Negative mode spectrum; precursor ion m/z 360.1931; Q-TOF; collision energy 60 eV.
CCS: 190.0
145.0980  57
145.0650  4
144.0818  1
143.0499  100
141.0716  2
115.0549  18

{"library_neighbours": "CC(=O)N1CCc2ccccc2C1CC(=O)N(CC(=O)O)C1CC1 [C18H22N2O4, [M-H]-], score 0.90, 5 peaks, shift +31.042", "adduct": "[M-H]-", "formula": "C19H27N3O4", "fragments": "145.0980 C6H13N2O2-; 145.0650 C10H9O-; 143.0499 C10H7O-; 115.0549 C9H7-", "name": "2-[2-(2-acetyl-1,2,3,4-tetrahydroisoquinolin-1-yl)-N-[2-(dimethylamino)ethyl]acetamido]acetic acid", "smiles": "CC(=O)N1CCc2ccccc2C1CC(=O)N(CCN(C)C)CC(=O)O"}
